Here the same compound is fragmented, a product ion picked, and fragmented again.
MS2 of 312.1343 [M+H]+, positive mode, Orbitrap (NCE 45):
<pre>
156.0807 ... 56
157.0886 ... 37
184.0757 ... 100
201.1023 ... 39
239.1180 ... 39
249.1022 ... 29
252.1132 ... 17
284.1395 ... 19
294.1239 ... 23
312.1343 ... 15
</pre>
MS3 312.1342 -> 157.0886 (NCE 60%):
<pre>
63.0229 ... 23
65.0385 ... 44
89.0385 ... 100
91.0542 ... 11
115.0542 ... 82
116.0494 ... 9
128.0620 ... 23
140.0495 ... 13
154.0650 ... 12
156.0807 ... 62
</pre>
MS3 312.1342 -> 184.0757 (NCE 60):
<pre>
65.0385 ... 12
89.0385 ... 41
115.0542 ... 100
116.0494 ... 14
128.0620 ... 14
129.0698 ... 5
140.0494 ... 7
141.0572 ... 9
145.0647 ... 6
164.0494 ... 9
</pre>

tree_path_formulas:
C17H18N3O3+ -(C6H7N2O3)-> C11H11N+
C17H18N3O3+ -(C5H8N2O2)-> C12H10NO+
1. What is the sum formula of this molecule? C17H17N3O3
2. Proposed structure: Cc1ccc2nc(C)cc(C(=O)NC3CCC(=O)NC3=O)c2c1
